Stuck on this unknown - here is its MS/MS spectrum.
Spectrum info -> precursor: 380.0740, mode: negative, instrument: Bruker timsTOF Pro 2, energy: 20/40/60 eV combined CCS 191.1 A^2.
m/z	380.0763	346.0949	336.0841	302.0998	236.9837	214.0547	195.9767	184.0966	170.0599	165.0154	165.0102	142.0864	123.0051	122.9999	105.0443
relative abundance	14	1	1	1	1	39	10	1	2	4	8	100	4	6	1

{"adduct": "[M-H]-", "formula": "C16H19N3O4S2", "smiles": "CC1CCC(C(=O)O)CN1C(=O)CSCc1cc(=O)n2ccsc2n1"}
